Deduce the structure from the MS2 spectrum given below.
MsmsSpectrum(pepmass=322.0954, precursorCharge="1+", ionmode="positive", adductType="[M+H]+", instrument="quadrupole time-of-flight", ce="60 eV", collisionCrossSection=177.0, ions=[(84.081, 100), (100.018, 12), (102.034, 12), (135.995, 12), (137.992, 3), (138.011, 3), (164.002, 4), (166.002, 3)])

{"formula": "C15H16ClN3O3", "smiles": "C1(=O)NCCCCC1NC(=O)COc1ccc(C#N)cc1Cl"}
